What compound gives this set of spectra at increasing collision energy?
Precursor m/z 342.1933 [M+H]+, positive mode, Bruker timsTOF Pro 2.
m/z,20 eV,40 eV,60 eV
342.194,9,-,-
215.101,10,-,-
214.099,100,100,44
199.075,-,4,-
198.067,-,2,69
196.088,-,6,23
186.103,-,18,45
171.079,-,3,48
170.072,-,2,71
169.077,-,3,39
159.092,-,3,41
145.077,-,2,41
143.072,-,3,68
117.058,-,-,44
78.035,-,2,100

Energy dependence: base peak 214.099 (C12H12N3O+) at low CE -> 78.035 (C5H4N+) at high CE.
{"fragments": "214.099 C12H12N3O+, 198.067 C11H8N3O+, 196.088 C12H10N3+, 186.103 C11H12N3+, 170.072 C10H8N3+, 169.077 C11H9N2+, 78.035 C5H4N+", "formula": "C18H23N5O2", "smiles": "CC(C)c1c(C(=O)N2CCC(CC(N)=O)C2)cnn1-c1ccccn1"}
